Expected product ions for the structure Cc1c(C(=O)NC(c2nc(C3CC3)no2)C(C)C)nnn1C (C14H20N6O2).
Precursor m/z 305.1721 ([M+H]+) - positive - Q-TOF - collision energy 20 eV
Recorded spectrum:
96.0448 : 23
111.0558 : 34
113.0715 : 22
122.0967 : 20
124.0507 : 138
139.0506 : 22
139.1235 : 34
152.0942 : 21
165.1026 : 123
167.1182 : 49
195.1244 : 1000
210.1243 : 39
305.1724 : 117
Collision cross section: 173.4
